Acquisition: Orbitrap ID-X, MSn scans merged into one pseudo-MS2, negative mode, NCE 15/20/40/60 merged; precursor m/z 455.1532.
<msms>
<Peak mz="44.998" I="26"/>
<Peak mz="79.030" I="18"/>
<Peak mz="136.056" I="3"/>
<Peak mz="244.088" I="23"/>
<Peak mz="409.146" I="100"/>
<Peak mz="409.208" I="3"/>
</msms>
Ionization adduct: [M+HCOO]-. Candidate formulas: C22H20F2N4O2 (-1.1 ppm), C16H26Cl2F2N6 (-3.4 ppm), C12H29F2N4O5PS (-3.5 ppm); 81 CHNOPSFCl formulas within 5 ppm. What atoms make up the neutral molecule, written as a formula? C22H20F2N4O2. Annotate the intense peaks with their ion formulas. 409.146 C22H19F2N4O2-; 79.030 C4H3N2-. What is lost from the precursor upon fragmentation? CH2O2 (formic acid from the adduct) to 409.146. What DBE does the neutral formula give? 14. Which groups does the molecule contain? amide; benzene ring; pyrimidine; aryl fluoride. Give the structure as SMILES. c1c(C(=O)NCc2ccc(F)c(C)c2)ncnc1C(=O)NCc1ccc(F)c(C)c1.
